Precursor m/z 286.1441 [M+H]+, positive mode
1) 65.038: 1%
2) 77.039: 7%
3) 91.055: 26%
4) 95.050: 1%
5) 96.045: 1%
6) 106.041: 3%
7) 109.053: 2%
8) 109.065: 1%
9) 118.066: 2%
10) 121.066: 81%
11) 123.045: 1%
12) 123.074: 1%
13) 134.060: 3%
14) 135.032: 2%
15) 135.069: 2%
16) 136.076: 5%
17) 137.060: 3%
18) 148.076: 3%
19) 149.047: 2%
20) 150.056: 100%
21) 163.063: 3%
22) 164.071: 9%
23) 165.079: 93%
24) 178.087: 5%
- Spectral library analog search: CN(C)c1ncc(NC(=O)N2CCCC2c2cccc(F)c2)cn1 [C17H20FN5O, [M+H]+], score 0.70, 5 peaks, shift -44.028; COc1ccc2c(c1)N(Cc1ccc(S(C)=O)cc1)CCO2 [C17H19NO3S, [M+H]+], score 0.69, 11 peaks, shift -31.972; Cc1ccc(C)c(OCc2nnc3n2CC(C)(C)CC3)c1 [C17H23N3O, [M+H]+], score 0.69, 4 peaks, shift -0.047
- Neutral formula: C17H19NO3
- RDB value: 9
- Putative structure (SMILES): COc1cccc(CN2CCOc3ccc(OC)cc32)c1
- Instrument: Bruker timsTOF Pro 2
- Which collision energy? 40 eV
- CCS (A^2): 165.8
